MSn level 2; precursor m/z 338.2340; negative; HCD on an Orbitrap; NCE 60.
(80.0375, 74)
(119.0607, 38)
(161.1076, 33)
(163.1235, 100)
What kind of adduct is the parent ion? [M-H]-
Possible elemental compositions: C19H33NO4 (+0.9 ppm), C12H33N7O2S (-1.1 ppm), C20H29N5 (-3.0 ppm); 8 CHNOPSFCl formulas within 5 ppm
Anyone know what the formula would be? C20H29N5
Identify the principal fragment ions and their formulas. 163.1235 C10H15N2-, 119.0607 C7H7N2-, 80.0375 C4H4N2-
Q: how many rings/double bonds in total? 9
SMILES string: c1cc(CNC(c2ncc[nH]2)C2CCCCC2)cc(N2CCCC2)n1
